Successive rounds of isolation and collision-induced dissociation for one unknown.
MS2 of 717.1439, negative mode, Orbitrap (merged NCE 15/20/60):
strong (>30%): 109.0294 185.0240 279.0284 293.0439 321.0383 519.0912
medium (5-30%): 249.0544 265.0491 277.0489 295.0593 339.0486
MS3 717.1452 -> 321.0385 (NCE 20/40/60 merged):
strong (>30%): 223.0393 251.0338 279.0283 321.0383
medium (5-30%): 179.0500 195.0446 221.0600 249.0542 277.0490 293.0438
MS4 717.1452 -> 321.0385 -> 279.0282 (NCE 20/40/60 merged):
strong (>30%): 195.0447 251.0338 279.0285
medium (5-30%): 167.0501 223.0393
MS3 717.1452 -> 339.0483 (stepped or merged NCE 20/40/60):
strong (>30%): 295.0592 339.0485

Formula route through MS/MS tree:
C36H29O16- -(C18H20O10)-> C18H9O6- -(C2H2O)-> C16H7O5-
C36H29O16- -(C18H18O9)-> C18H11O7-
{"adduct": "[M-H]-", "formula": "C36H30O16", "np_class": "Shikimates and Phenylpropanoids / Lignans", "name": "Salvianolic acid B", "smiles": "O=C(C=Cc1ccc(O)c2c1C(C(=O)OC(Cc1ccc(O)c(O)c1)C(=O)O)C(c1ccc(O)c(O)c1)O2)OC(Cc1ccc(O)c(O)c1)C(=O)O", "main_family": "Lamiaceae"}
